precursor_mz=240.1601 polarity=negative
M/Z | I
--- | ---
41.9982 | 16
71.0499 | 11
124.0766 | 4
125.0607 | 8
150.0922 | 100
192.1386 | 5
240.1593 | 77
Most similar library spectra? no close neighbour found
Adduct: [M-H]-
Elemental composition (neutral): C13H23NO3
Product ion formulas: 192.1386 C12H18NO-, 150.0922 C9H12NO-, 125.0607 C7H9O2-, 124.0766 C7H10NO-, 71.0499 C4H7O-, 41.9982 CNO-
Identify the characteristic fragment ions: 41.9982 = cyanate
Superclass/class: Lipids and lipid-like molecules > Fatty Acyls > Fatty amides
Structure, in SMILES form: C(=CC)C=C(C)C(=O)NC(CO)C(C)(O)CC
Which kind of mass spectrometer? Orbitrap ID-X
CE: stepped or merged NCE 20/30/60
